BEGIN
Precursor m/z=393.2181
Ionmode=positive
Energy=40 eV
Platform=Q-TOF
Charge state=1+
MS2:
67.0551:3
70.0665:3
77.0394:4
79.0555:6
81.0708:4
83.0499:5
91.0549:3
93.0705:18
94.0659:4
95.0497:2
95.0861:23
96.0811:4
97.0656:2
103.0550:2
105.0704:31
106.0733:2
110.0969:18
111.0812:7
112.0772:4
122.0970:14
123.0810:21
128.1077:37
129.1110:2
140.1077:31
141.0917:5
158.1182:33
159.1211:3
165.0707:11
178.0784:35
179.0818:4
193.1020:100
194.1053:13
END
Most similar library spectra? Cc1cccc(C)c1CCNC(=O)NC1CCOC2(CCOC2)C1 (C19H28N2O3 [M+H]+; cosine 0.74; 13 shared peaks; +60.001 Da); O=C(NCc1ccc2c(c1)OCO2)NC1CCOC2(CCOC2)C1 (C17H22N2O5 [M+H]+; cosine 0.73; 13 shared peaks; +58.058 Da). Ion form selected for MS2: [M+H]+. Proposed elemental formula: C24H28N2O3. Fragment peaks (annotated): 193.1020 C15H13+, 178.0784 C14H10+, 158.1182 C8H16NO2+, 140.1077 C8H14NO+, 128.1077 C7H14NO+, 123.0810 C8H11O+, 105.0704 C8H9+, 95.0861 C7H11+. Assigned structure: O=C(NCC12CC(CO)(CCO1)C2)NC1CCc2ccc(-c3ccccc3)cc21.
